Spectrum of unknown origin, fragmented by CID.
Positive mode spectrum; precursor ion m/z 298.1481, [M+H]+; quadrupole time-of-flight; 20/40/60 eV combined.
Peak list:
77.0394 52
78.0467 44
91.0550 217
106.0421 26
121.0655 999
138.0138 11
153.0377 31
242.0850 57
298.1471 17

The [M+H]+ assignment implies a neutral mass of 298.1481 - 1.0073 = 297.1408 Da.
Accurate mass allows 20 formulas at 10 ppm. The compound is C15H23NO3S (+3.2 ppm, 5 rings plus double bonds).
Fragment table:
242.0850 C11H16NO3S+, loss of butene (C4H8)
153.0377 C8H9OS+, loss of C7H15NO2
121.0655 C8H9O+, loss of C7H15NO2S
91.0550 C7H7+, loss of C8H17NO3S; benzyl/tropylium
78.0467 C6H6+, loss of C9H18NO3S
77.0394 C6H5+, loss of C9H19NO3S; phenyl
The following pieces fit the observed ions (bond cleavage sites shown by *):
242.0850 *NC(=O)C(C)S(=O)Cc1cccc(OC)c1
121.0655 *Cc1cccc(OC)c1
91.0550 *Cc1cccc(*)c1
78.0467 *c1cccc(*)c1
The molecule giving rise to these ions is COc1cccc(CS(=O)C(C)C(=O)NC(C)(C)C)c1 (C15H23NO3S).
